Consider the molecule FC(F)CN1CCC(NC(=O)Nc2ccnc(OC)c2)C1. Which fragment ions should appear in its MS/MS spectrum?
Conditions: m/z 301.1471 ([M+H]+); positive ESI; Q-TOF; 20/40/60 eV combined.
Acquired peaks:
strong (>30%): 134.0783 [C6H10F2N+] 151.0507 [C7H7N2O2+] 151.1046 [C6H13F2N2+]
medium (5-30%): 92.0310 [C3H4F2N+] 119.0245 [C6H3N2O+] 125.0715 136.0272 [C6H4N2O2+] 177.0845 [C7H11F2N2O+] 301.1483 [C13H19F2N4O2+]
weak (<5%): 91.0295 [C5H3N2+] 93.0451 [C5H5N2+] 108.0322 [C5H4N2O+] 132.0625 [C6H8F2N+]
